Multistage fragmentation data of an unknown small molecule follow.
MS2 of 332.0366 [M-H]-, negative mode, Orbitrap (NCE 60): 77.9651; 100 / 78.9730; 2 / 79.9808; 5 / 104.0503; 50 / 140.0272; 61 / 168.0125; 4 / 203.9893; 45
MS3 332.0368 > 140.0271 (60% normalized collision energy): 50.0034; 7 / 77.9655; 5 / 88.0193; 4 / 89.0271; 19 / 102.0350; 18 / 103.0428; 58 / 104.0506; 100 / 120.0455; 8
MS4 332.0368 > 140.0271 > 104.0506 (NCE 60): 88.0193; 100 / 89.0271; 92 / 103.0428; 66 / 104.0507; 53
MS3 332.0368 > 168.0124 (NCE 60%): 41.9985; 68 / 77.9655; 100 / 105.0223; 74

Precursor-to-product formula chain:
C13H15ClNO5S- -(C6H9ClO3)-> C7H6NO2S-
Formula	C13H16ClNO5S
Smiles	Cc1ccc(Cl)c(S(=O)(=O)NC2(CC(=O)O)CCOC2)c1
